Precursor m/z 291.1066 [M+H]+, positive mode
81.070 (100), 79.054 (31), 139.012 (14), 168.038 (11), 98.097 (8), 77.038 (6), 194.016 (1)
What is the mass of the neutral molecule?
290.0991
Formula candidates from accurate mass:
C11H13F3N4O2 (+0.9 ppm), C14H15FN4S (-2.8 ppm), C9H19FO9 (-6.8 ppm); 36 CHNOPSFCl formulas within 10 ppm
What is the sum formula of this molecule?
C11H13F3N4O2
Resolved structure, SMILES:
C(F)(F)(F)c1noc(CNC(=O)NC2(C)CC=CC2)n1
Instrument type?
Bruker timsTOF Pro 2
Collision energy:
40 eV
CCS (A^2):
158.1
